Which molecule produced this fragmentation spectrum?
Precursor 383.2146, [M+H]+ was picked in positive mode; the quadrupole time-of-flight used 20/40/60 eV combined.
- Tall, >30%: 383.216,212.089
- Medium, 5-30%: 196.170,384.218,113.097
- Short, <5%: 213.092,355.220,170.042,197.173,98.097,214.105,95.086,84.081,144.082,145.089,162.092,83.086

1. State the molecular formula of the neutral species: C20H28F2N2O3
2. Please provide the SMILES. CN(CCC1CCOCC1)C1CCCN(c2ccc(OC(F)F)cc2)C1=O
